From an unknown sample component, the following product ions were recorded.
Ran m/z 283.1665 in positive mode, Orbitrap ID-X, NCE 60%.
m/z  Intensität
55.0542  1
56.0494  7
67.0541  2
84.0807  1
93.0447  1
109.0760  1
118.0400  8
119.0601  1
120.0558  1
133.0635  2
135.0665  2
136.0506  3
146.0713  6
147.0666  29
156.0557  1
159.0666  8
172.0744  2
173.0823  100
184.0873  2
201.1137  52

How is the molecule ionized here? [M+H]+. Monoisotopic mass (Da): 282.1593. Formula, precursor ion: C15H19N6+. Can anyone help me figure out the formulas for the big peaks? 201.1137 C11H13N4+; 173.0823 C9H9N4+; 147.0666 C7H7N4+. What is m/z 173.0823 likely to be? C9H9N4+. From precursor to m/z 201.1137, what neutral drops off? C4H6N2. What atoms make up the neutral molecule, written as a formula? C15H18N6. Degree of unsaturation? 10. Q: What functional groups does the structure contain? aniline nitrogen; piperidine; pyrazole; pyrimidine. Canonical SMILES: Cc1cnn(C2CCCN(c3ncnc4[nH]ccc34)C2)c1.
